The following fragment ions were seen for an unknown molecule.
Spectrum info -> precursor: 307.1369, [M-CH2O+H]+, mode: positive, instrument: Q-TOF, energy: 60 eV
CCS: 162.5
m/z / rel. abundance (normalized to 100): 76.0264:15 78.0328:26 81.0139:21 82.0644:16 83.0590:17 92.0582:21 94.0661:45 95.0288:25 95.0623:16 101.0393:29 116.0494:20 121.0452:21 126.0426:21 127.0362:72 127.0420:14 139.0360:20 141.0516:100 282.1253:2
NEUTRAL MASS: 336.1398
PRECURSOR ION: C15H17F2N4O+
FRAGMENTS: 141.0516 C8H7F2+, 127.0362 C7H5F2+, 121.0452 C8H6F+, 95.0288 C6H4F+, 78.0328 C5H4N+
FORMULA: C16H18F2N4O2
RDBE: 9
GROUPS: amide, methoxy, benzene ring, pyrrolidine, aryl fluoride
SMILES: COC1CN(C(=O)CCc2cccc(F)c2F)CC1c1c[nH]nn1
NAME: 3-(2,3-difluorophenyl)-1-[(3S,4S)-3-methoxy-4-(1H-1,2,3-triazol-4-yl)pyrrolidin-1-yl]propan-1-one
